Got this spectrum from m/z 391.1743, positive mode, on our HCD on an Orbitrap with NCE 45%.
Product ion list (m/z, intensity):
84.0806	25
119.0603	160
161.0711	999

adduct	[M+H]+
formula	C20H21F3N4O
fragments	161.0711 C9H9N2O+; 119.0603 C7H7N2+
smiles	O=c1[nH]c2ccccc2n1CCN1CCN(c2cccc(C(F)(F)F)c2)CC1
name	Flibanserin
